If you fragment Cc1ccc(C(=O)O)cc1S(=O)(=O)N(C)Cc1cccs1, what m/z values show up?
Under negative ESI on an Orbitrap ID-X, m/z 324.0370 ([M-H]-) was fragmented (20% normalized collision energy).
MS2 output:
155.0166|78% (C7H7O2S-); 184.0431|9% (C8H10NO2S-); 189.9995|100% (C6H8NO2S2-); 199.0063|3% (C8H7O4S-); 280.0465|3% (C13H14NO2S2-); 324.0363|55% (C14H14NO4S2-)
